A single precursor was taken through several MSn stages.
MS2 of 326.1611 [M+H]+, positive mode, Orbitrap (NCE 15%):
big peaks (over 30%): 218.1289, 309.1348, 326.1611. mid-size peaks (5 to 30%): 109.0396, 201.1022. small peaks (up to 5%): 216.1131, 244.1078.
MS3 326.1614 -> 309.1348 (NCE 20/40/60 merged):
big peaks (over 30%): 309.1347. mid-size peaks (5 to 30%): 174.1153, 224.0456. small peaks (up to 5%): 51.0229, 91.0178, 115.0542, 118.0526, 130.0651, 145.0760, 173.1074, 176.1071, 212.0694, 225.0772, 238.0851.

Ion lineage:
C17H20N5O2+ -(H3N)-> C17H17N4O2+
What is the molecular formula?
C17H19N5O2
Structure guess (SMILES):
NC(=O)c1ccc(N2CCCCC2)c(NC(=O)c2ccnnc2)c1
